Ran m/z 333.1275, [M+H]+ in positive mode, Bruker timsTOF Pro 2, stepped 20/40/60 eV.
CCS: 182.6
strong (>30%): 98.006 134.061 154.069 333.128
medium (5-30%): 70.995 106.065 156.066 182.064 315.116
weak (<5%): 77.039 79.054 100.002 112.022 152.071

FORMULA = C17H20N2O3S
GROUPS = carboxylic acid, amide, benzene ring, thiazole
SMILES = Cc1ccc(C(=O)O)cc1NC(=O)Cc1csc(C(C)(C)C)n1
